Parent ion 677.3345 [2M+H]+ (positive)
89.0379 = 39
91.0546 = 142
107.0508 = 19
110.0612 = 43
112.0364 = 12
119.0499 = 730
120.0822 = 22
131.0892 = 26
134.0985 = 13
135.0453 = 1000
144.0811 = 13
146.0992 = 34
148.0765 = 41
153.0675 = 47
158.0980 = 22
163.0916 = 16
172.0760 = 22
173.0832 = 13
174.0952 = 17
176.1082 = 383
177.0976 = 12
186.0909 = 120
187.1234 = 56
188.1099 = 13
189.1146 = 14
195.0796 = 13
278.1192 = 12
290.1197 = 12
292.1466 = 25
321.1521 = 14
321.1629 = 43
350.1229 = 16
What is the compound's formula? C20H22N2O3
Q: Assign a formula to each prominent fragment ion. 187.1234 C12H15N2+; 176.1082 C11H14NO+; 135.0453 C8H7O2+; 119.0499 C8H7O+; 91.0546 C7H7+
Which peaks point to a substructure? 91.0546 = benzyl/tropylium
Does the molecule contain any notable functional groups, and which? amide, lactam, alcohol, benzene ring
Identify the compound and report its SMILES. CN1C(=O)CC(CNC(=O)c2cccc(CO)c2)C1c1ccccc1
What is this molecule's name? 3-(hydroxymethyl)-N-{[(2R,3S)-1-methyl-5-oxo-2-phenylpyrrolidin-3-yl]methyl}benzamide
Instrument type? Bruker timsTOF Pro 2
Energy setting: 60 eV
CCS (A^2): 258.6
